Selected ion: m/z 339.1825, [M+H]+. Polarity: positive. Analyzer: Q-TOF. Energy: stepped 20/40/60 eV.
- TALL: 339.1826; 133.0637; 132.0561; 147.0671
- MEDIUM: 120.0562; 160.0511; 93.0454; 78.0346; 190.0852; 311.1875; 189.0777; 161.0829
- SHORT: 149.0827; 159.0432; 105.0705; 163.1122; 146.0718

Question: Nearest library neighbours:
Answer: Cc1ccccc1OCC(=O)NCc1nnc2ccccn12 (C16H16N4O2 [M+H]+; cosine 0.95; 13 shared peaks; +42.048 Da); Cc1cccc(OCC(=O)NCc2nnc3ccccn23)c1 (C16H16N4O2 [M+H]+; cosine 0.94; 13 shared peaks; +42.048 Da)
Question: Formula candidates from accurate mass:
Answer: C9H23FN10OS (-2.6 ppm), C19H22N4O2 (+2.8 ppm), C12H19FN10O (+7.4 ppm); 37 CHNOPSFCl formulas within 10 ppm
Question: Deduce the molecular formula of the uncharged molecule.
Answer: C19H22N4O2
Question: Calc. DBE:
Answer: 11
Question: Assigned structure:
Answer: Cc1ccc(C(C)C)cc1OCC(=O)NCc1nnc2ccccn12
Question: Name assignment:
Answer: 2-[2-methyl-5-(propan-2-yl)phenoxy]-N-({[1,2,4]triazolo[4,3-a]pyridin-3-yl}methyl)acetamide
